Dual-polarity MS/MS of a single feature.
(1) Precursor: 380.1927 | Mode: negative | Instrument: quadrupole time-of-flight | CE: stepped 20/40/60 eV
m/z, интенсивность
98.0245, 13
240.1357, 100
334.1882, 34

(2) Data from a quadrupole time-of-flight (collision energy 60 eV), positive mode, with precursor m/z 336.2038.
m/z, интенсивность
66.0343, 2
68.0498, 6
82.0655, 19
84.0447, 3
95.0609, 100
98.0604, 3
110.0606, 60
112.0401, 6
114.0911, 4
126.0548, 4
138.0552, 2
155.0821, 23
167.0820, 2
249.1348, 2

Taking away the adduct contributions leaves 335.1945 from 380.1927 as [M+HCOO]-, 335.1965 from 336.2038 as [M+H]+.
1. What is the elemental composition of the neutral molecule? C16H25N5O3
2. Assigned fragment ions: from the [M+H]+ precursor, 155.0821 C7H11N2O2+; 110.0606 C6H8NO+; 95.0609 C5H7N2+; 82.0655 C5H8N+; 68.0498 C4H6N+
3. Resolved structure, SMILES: Cc1n[nH]cc1CNC(=O)C1CC(=O)N(CCN2CCOCC2)C1
